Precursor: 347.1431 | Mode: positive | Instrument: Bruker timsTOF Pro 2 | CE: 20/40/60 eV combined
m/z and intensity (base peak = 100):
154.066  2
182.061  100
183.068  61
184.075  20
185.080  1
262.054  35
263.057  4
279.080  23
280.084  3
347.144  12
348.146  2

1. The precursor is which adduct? [M+H]+
2. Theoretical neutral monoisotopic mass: 346.1351
3. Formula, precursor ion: C18H23N2O3S+
4. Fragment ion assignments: 279.080 C13H15N2O3S+, 262.054 C13H12NO3S+, 184.075 C12H10NO+, 183.068 C12H9NO+, 182.061 C12H8NO+
5. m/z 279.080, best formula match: C13H15N2O3S+
6. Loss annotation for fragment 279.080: C5H8
7. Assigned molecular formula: C18H22N2O3S
8. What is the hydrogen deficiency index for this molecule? 9
9. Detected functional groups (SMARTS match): secondary amine, benzene ring, pyridine
10. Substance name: (1-cyclopropylethyl)({[2-(3-methanesulfonylphenoxy)pyridin-3-yl]methyl})amine
11. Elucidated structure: CC(NCc1cccnc1Oc1cccc(S(C)(=O)=O)c1)C1CC1
